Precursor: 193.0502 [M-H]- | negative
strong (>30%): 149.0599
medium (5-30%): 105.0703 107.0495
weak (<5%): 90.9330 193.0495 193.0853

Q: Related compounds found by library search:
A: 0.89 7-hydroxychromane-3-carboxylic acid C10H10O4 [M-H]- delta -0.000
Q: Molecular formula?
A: C10H10O4
Q: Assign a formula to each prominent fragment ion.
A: 149.0599 C9H9O2-, 107.0495 C7H7O-, 105.0703 C8H9-
Q: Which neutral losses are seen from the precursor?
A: CO2 (carbon dioxide) to 149.0599
Q: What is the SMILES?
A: O=C(O)CC1COc2cc(O)ccc21
Q: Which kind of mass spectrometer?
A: Orbitrap ID-X
Q: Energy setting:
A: NCE 30%
